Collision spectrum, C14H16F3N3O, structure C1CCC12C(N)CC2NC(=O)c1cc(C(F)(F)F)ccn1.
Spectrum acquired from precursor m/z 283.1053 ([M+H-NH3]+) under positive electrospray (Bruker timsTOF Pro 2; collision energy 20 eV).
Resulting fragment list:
| mz | Height | assignment |
| ---: | ---: | ---: |
| 77.039 | 182 | C6H5+ |
| 81.070 | 29 | C6H9+ |
| 91.055 | 157 |  |
| 93.071 | 814 |  |
| 111.081 | 68 |  |
| 136.075 | 44 | C8H10NO+ |
| 146.021 | 232 | C6H3F3N+ |
| 146.026 | 38 |  |
| 148.038 | 30 | C6H5F3N+ |
| 164.034 | 32 |  |
| 174.018 | 361 | C7H3F3NO+ |
| 191.040 | 126 |  |
| 191.046 | 237 |  |
| 203.043 | 178 | C8H6F3N2O+ |
| 217.059 | 30 | C9H8F3N2O+ |
| 238.083 | 23 |  |
| 265.095 | 1000 | C14H12F3N2+ |
| 266.080 | 86 | C14H11F3NO+ |
| 283.107 | 602 | C14H14F3N2O+ |
Ion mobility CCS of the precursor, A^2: 158.4
